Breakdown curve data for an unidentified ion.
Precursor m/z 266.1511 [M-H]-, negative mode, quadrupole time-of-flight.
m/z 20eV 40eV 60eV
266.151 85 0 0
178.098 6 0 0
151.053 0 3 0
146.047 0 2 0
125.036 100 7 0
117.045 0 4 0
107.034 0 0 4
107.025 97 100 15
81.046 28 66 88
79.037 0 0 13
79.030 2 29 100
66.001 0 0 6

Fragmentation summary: 107.025 C5H3N2O-; 81.046 C4H5N2-; 79.030 C4H3N2-
Molecular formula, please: C13H21N3O3
Which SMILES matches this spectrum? COCC1CN(C(=O)Cc2ccn[nH]2)CC(C)(C)O1
